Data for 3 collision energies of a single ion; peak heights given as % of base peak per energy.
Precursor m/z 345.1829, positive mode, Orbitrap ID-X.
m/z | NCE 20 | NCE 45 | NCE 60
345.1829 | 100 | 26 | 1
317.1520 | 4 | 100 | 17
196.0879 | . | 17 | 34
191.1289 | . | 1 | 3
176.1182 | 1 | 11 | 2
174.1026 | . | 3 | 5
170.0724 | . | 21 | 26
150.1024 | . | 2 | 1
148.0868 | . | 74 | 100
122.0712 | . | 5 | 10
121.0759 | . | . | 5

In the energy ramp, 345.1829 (C17H22FN6O+) starts as the base peak and 148.0868 (C8H10N3+) ends as it.
ADDUCT: [M+H]+
FORMULA: C17H21FN6O
SMILES: Cc1nc(N2CCN(c3cc(C4CCC4)ncn3)CC2)[nH]c(=O)c1F
